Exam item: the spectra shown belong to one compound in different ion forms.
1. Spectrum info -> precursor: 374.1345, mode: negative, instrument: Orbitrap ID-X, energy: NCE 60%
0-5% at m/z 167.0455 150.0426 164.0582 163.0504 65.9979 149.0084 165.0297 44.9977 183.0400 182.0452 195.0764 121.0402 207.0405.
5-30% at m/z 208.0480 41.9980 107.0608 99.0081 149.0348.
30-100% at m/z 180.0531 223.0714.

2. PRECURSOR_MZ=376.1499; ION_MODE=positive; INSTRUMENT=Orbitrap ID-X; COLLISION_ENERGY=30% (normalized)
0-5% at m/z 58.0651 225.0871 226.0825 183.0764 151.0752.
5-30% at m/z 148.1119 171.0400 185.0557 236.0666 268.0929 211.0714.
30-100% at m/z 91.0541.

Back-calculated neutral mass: 375.1418 from 374.1345 as [M-H]-, 375.1426 from 376.1499 as [M+H]+.
1. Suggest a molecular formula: C18H21N3O6
2. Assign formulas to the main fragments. from the [M-H]- precursor, 223.0714 C10H11N2O4-; 208.0480 C9H8N2O4-; 167.0455 C7H7N2O3-; 149.0348 C7H5N2O2-; 41.9980 CNO-
3. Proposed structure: COC(=O)c1nc(C(C)(C)NC(=O)OCc2ccccc2)n(C)c(=O)c1O
